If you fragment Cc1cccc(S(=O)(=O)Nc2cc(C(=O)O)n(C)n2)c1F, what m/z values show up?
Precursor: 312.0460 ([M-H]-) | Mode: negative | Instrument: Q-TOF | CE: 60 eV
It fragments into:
+++ (> 30 %): 77.9657 [NO2S-] | ++ (5–30 %): 89.0396 [C7H5-]; 104.0508; 109.0468 [C7H6F-]; 120.0440; 124.0555; 168.0110; 168.0171; 188.0178 | + (≤ 5 %): 81.0335; 88.0327; 108.0367; 188.0268
